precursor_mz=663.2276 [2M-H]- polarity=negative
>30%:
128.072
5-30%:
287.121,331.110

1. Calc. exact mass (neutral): 332.1172
2. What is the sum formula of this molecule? C17H17FN2O4
3. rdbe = 10
4. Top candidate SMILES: O=C(O)C1CCCN(C(=O)Cc2coc(-c3ccc(F)cc3)n2)C1
5. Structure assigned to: 1-{2-[2-(4-fluorophenyl)-1,3-oxazol-4-yl]acetyl}piperidine-3-carboxylic acid
6. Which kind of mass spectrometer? Bruker timsTOF Pro 2
7. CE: 60 eV
8. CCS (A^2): 243.3
